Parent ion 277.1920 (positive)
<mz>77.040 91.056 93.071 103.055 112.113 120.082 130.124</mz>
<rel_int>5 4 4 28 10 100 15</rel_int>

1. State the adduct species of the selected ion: [M+H]+
2. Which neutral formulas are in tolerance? C9H24N8S (+0.9 ppm), C16H24N2O2 (+3.4 ppm), C11H25ClN6 (+6.5 ppm), C13H28N2O2S (-8.8 ppm), C9H21FN8O (+9.0 ppm); 9 CHNOPSFCl formulas within 10 ppm
3. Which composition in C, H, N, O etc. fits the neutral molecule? C16H24N2O2
4. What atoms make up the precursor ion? C16H25N2O2+
5. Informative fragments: 120.082 = phenylalanine immonium; 91.056 = benzyl/tropylium; 77.040 = phenyl
6. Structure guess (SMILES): CCC1CN(C(=O)C(N)Cc2ccccc2)CC(C)O1
7. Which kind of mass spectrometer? Bruker timsTOF Pro 2
8. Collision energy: 40 eV
9. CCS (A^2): 171.1
